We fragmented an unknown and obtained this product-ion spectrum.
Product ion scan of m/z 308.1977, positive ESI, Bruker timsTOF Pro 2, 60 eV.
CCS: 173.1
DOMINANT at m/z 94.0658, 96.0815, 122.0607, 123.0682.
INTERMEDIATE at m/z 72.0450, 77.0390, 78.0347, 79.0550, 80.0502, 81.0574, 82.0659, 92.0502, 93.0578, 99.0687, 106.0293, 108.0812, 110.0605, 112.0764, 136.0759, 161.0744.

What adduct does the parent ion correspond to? [M+H]+. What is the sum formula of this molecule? C16H25N3O3. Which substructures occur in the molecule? amide; alcohol; methoxy; tertiary amine; pyridine; piperidine. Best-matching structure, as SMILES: COc1ccnc(CN2CCCC(O)(CC(=O)N(C)C)C2)c1.
